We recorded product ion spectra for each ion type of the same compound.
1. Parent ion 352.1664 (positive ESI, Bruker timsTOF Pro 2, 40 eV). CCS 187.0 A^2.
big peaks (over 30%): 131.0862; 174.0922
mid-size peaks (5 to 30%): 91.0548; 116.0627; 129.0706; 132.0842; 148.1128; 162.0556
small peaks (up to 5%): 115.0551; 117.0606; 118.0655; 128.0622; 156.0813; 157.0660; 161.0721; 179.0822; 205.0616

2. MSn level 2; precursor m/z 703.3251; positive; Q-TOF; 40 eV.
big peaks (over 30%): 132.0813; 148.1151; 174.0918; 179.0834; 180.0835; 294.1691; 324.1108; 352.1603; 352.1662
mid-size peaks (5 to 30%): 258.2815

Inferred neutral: 351.1591 from 352.1664 as [M+H]+, 351.1589 from 703.3251 as [2M+H]+
Provide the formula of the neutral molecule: C20H21N3O3
Write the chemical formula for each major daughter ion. from the [2M+H]+ precursor, 352.1662 C20H22N3O3+; 179.0834 C9H11N2O2+; 174.0918 C11H12NO+; 132.0813 C9H10N+
Elucidated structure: CC1c2ccccc2CCN1C(=O)NCCn1c(=O)oc2ccccc21
